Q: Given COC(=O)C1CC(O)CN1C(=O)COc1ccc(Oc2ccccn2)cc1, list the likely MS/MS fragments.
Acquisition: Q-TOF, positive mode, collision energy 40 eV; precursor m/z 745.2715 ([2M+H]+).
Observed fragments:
295.1074 (12), 341.1126 (2), 373.1400 (100)
